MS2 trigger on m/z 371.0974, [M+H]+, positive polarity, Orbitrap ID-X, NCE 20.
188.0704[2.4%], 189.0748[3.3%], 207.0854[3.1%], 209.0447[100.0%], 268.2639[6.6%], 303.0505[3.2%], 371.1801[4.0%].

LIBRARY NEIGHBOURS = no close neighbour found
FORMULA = C16H18O10
PRECURSOR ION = C16H19O10+
